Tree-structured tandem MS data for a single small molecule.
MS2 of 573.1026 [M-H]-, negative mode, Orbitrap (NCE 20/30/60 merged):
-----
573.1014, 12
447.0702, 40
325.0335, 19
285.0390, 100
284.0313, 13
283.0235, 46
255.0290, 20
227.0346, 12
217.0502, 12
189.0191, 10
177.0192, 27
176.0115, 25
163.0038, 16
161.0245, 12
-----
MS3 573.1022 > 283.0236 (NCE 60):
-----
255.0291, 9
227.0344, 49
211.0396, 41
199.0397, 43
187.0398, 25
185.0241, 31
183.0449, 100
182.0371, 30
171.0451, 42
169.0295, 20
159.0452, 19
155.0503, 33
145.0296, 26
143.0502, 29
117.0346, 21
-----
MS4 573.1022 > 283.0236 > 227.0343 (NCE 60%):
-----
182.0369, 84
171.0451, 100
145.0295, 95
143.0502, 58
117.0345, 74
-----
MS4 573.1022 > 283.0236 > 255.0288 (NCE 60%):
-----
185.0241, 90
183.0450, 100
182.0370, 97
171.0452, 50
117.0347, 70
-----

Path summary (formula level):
C30H21O12- -(C15H14O6)-> C15H7O6- -(C2O2)-> C13H7O4-
C30H21O12- -(C15H14O6)-> C15H7O6- -(CO)-> C14H7O5-
1. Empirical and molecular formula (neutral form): C30H22O12
2. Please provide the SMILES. O=C1Oc2cc(O)c3c(c2C12c1c(O)cc(O)cc1OC2c1ccc(O)c(O)c1)OC(c1ccc(O)c(O)c1)C(O)C3
